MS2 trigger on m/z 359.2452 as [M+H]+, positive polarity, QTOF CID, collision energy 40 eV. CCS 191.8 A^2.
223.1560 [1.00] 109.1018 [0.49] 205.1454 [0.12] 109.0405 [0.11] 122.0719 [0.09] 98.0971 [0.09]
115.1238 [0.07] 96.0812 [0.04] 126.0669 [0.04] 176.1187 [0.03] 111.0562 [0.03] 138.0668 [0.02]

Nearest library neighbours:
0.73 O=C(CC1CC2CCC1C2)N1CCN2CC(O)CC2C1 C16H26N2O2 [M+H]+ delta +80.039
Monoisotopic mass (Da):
358.2369
Which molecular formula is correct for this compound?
C20H30N4O2
Annotated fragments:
223.1560 C11H19N4O+; 205.1454 C11H17N4+; 122.0719 C6H8N3+; 115.1238 C6H15N2+; 109.1018 C8H13+; 109.0405 C5H5N2O+; 98.0971 C6H12N+; 96.0812 C6H10N+
Functional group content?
amide, pyrrolidine, pyrazole
Tentative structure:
Cc1c[nH]nc1C(=O)NCC1CN(C(=O)C2CC3CCC2CC3)CC1C
